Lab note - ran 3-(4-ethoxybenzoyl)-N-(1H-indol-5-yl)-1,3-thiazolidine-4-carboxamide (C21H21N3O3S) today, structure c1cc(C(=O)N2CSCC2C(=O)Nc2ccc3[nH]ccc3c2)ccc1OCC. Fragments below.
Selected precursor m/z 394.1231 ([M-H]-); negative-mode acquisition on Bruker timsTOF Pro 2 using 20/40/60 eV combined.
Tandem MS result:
(394.1238,100) [C21H20N3O3S-] (279.1144,6) (249.0665,4) (228.1147,8) (217.0448,25) [C11H9N2OS-]
(208.0444,4) [C10H10NO2S-] (200.0833,4) [C11H10N3O-] (190.0876,7) [C11H12NO2-] (183.0566,15) [C11H7N2O-] (181.0331,4)
(175.0279,4) (157.0411,21) [C9H5N2O-] (131.0620,16) [C8H7N2-] (130.0542,7) [C8H6N2-] (106.0426,4)
(84.9762,6) [C3HOS-]
